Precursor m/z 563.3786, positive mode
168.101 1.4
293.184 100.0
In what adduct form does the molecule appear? [2M+Na]+
What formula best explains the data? C14H26N2O3
Q: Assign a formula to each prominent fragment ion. 293.184 C14H26N2NaO3+
Which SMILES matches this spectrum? OCCOC1CCCN(C(=O)NCC2(C)CCC2)C1
Compound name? 3-(2-hydroxyethoxy)-N-[(1-methylcyclobutyl)methyl]piperidine-1-carboxamide
Instrument: Bruker timsTOF Pro 2
Which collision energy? stepped 20/40/60 eV
Collision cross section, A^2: 233.8
